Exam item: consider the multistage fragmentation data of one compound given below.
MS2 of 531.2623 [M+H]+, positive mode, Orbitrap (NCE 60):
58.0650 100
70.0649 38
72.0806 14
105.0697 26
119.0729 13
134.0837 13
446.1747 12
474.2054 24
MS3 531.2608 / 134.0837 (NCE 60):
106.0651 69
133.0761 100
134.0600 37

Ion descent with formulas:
C31H31N8O+, minus C23H21N6O gives C8H10N2+
MolecularFormula:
C31H30N8O
Class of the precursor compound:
Diazinanes / Piperazines
Proposed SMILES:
Cc1cccc(C)c1-n1c(=O)c2cnc(Nc3ccc(N4CCN(C)CC4)cc3)nc2n2c3ccccc3nc12
Library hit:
Lck Inhibitor
